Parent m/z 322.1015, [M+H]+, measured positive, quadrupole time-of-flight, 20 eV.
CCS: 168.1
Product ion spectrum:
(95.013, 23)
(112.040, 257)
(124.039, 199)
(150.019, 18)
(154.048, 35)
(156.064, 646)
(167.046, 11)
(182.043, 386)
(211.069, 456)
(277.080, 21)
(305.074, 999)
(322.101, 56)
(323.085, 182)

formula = C12H14F3N3O4
precursor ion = C12H15F3N3O4+
fragments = 305.074 C12H12F3N2O4+; 211.069 C7H10F3N2O2+; 182.043 C6H7F3NO2+; 156.064 C5H9F3NO+; 154.048 C5H7F3NO+; 124.039 C6H6NO2+; 112.040 C5H6NO2+
groups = amide; methoxy; urea; furan; trifluoromethyl
name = N-[(5-carbamoylfuran-2-yl)methyl]-3-methoxy-3-(trifluoromethyl)azetidine-1-carboxamide
smiles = COC1(C(F)(F)F)CN(C(=O)NCc2ccc(C(N)=O)o2)C1
